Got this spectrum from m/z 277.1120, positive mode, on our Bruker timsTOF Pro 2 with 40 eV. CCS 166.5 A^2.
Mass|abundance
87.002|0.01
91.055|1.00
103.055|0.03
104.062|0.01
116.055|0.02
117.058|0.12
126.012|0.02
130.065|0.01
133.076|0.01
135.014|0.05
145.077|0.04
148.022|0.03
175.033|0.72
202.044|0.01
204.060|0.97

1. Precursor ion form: [M+H]+
2. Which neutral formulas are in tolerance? C13H16N4OS (+0.9 ppm), C10H17FN4O2S (-3.3 ppm), C14H17N2O2P (+7.1 ppm), C15H14F2N2O (-9.8 ppm); 25 CHNOPSFCl formulas within 10 ppm
3. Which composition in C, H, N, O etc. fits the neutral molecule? C13H16N4OS
4. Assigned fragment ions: 204.060 C10H10N3S+; 175.033 C9H7N2S+; 91.055 C7H7+
5. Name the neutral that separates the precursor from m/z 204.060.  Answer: C3H7NO
6. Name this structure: 2-[(5-benzyl-1,3,4-thiadiazol-2-yl)amino]-N-ethylacetamide
7. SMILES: c1(Cc2nnc(NCC(=O)NCC)s2)ccccc1
